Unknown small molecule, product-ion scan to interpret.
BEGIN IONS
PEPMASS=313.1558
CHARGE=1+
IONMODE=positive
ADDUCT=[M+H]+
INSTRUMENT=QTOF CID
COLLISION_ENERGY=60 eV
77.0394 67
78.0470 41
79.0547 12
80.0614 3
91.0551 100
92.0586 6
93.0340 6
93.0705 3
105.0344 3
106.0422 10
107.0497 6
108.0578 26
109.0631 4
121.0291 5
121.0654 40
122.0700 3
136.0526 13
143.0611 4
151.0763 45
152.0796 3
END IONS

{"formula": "C18H20N2O3", "smiles": "c12ccc(NCc3cc(OC)cc(OC)c3)cc1C(=O)NCC2", "name": "7-{[(3,5-dimethoxyphenyl)methyl]amino}-1,2,3,4-tetrahydroisoquinolin-1-one"}
